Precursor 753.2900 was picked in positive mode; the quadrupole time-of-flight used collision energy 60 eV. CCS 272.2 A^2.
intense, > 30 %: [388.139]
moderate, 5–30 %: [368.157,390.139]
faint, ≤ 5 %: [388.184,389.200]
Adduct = [2M+Na]+
Formula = C18H24ClN3O3
Fragments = 388.139 C18H24ClN3NaO3+
